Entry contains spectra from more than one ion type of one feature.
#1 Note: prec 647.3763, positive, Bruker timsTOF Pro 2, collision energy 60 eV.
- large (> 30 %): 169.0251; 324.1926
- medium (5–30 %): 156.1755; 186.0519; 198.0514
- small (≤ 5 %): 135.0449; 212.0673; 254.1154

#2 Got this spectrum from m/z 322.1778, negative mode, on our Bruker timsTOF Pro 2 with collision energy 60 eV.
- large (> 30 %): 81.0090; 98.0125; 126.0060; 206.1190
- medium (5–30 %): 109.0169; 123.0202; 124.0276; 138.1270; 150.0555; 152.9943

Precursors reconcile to 323.1845 from 647.3763 as [2M+H]+, 323.1851 from 322.1778 as [M-H]-.
Which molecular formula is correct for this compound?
C16H25N3O4
Label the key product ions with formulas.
from the [M-H]- precursor, 152.9943 C5HN2O4-, 126.0060 C4H2N2O3-, 123.0202 C5H3N2O2-, 98.0125 C3H2N2O2-, 81.0090 C3HN2O-
Molecular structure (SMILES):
COc1c(C(=O)N2CCC(C)(C)CC(C)(C)C2)[nH]c(=O)[nH]c1=O
